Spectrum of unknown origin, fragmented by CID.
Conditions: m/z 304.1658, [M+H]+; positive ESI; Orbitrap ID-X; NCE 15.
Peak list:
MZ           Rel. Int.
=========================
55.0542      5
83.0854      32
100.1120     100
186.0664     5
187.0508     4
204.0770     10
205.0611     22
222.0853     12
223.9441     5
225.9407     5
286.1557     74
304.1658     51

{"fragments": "286.1557 C16H20N3O2+, 204.0770 C10H10N3O2+, 187.0508 C10H7N2O2+, 186.0664 C10H8N3O+, 100.1120 C6H14N+, 83.0854 C6H11+, 55.0542 C4H7+", "formula": "C16H21N3O3", "groups": "amide; alcohol; benzene ring", "smiles": "CCC(C)C(CO)NC(=O)c1nn(C)c(=O)c2ccccc12"}
